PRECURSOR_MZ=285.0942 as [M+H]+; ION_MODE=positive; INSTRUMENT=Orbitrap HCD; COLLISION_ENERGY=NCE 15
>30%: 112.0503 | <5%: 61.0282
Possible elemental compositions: C9H12N6O5 (0.0 ppm), C15H10F2N4 (-1.5 ppm), C9H18ClFN4OS (-1.6 ppm), C10H16N6S2 (-3.0 ppm), C11H22Cl2N2S (-4.1 ppm); 20 CHNOPSFCl formulas within 5 ppm
Candidate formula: C9H12N6O5
Main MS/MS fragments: 112.0503 C4H6N3O+
Which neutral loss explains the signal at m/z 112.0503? C5H7N3O4
Compound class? Carbohydrates and carbohydrate conjugates
Best-matching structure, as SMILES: [N-]=[N+]=NC1(CO)OC(n2ccc(N)nc2=O)C(O)C1O
What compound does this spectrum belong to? 4'-Azidocytidine
